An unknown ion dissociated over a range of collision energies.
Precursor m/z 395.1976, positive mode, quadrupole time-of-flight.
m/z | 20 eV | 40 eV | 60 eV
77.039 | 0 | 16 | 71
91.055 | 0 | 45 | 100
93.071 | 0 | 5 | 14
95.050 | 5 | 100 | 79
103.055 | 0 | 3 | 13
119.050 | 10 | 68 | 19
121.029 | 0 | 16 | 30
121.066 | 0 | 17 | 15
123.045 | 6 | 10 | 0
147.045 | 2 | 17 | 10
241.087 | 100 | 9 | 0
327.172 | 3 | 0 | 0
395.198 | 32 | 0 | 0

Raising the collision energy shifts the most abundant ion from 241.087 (C15H13O3+) to 91.055 (C7H7+).
1. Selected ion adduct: [M+H]+
2. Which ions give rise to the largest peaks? 241.087 C15H13O3+; 147.045 C9H7O2+; 123.045 C7H7O2+; 121.066 C8H9O+; 121.029 C7H5O2+; 119.050 C8H7O+; 103.055 C8H7+; 95.050 C6H7O+
3. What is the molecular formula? C23H26N2O4
4. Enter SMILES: O=C(c1ccccc1OCCOc1ccccc1)N1CCN(C(=O)C2CC2)CC1
5. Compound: 1-cyclopropanecarbonyl-4-[2-(2-phenoxyethoxy)benzoyl]piperazine
